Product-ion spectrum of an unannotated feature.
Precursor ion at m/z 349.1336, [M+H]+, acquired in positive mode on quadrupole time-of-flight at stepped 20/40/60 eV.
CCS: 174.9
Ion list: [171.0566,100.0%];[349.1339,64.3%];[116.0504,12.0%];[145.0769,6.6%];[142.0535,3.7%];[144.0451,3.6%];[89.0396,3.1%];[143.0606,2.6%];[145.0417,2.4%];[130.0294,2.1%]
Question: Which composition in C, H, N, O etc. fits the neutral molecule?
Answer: C16H20N4O3S
Question: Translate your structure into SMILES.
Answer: CS(=O)(=O)N1CCC(CNC(=O)c2ccnn2-c2ccccc2)C1
